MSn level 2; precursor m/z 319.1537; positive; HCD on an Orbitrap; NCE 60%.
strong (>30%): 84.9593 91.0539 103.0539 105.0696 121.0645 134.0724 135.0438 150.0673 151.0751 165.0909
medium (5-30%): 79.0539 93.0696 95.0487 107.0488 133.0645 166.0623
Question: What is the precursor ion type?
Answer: [M+H]+
Question: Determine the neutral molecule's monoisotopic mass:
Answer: 318.1467
Question: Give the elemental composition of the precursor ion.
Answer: C18H23O5+
Question: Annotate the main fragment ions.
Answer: 165.0909 C10H13O2+, 151.0751 C9H11O2+, 150.0673 C9H10O2+, 135.0438 C8H7O2+, 121.0645 C8H9O+, 105.0696 C8H9+, 103.0539 C8H7+, 91.0539 C7H7+
Question: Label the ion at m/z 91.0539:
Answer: C7H7+
Question: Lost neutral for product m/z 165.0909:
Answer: C8H10O3
Question: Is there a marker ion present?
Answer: 121.0645 = methoxybenzyl, 91.0539 = benzyl/tropylium
Question: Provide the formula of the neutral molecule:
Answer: C18H22O5
Question: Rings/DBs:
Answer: 8
Question: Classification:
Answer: Phenylpropanoids and polyketides / Stilbenes
Question: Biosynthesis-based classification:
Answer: Shikimates and Phenylpropanoids / Stilbenoids
Question: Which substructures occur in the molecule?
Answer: phenol, methoxy, benzene ring
Question: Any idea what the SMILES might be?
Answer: COc1ccc(CCc2cc(OC)c(O)c(OC)c2)cc1OC
Question: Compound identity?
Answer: Chrysotoxine
